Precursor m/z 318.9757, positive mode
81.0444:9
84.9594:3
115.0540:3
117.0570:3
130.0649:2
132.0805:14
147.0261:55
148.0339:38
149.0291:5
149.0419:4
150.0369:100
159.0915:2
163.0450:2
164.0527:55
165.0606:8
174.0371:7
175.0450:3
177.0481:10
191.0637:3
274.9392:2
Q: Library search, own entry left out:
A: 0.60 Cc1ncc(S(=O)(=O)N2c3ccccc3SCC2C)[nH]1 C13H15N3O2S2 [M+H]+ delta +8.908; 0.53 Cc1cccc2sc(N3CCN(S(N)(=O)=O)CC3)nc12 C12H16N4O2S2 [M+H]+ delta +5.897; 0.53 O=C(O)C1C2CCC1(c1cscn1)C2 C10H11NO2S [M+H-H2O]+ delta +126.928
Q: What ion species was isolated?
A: [M+H]+
Q: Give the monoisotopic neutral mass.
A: 317.9688
Q: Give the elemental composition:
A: C10H11IN2S
Q: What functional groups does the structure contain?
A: thiophene
Q: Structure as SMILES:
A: Cc1sc(C)c(C2C=CNC=N2)c1I
Q: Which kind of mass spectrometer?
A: Orbitrap ID-X
Q: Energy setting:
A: NCE 60
